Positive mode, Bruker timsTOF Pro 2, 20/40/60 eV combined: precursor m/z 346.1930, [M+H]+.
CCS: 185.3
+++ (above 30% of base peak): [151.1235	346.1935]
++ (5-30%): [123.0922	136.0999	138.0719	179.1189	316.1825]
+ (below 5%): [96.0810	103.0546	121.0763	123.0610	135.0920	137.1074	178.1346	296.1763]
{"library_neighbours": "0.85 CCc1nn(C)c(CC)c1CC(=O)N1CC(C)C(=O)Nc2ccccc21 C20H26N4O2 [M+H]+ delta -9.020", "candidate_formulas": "C19H24FN3O2 (+1.4 ppm), C14H25ClFN7 (+3.8 ppm), C12H21F2N9O (+5.8 ppm), C16H25F6N (-9.8 ppm); 39 CHNOPSFCl formulas within 10 ppm", "formula": "C19H24FN3O2", "precursor_ion": "C19H25FN3O2+", "smiles": "CCc1nn(C)c(CC)c1CC(=O)NC1(c2ccccc2F)COC1", "name": "2-(3,5-diethyl-1-methyl-1H-pyrazol-4-yl)-N-[3-(2-fluorophenyl)oxetan-3-yl]acetamide"}
